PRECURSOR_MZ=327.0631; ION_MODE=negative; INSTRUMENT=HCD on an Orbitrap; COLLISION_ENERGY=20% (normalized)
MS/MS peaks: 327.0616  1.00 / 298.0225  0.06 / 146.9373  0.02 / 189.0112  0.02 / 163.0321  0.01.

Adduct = [M-H]-
Formula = C17H16N2OS2
Smiles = CCSc1cccc(C(=O)Nc2ccc3nc(C)sc3c2)c1
